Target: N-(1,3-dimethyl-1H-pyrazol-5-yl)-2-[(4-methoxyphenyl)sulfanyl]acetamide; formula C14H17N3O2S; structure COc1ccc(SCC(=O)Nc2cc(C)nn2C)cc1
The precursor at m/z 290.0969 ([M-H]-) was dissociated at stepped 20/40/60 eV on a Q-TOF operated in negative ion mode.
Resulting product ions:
peak 123.999 / 78; peak 135.999 / 8; peak 137.007 / 51 "C7H5OS-";
peak 139.022 / 25 "C7H7OS-"; peak 153.038 / 10 "C8H9OS-"; peak 179.017 / 28 "C9H7O2S-";
peak 290.097 / 100 "C14H16N3O2S-"
